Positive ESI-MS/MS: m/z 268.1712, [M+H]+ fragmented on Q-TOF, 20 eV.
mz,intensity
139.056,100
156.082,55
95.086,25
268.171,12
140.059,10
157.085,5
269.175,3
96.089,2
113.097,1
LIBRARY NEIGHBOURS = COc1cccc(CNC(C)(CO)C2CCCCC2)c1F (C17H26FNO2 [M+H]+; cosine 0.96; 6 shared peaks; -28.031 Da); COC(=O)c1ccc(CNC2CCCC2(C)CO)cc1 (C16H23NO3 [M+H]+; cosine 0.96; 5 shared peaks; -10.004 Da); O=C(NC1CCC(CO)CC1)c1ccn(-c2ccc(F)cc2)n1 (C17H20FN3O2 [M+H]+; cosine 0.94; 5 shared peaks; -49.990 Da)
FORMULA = C15H22FNO2
PRECURSOR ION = C15H23FNO2+
FRAGMENTS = 156.082 C8H11FNO+, 139.056 C8H8FO+, 95.086 C7H11+
SMILES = C1CCC(CCO)(NCc2cc(OC)ccc2F)C1
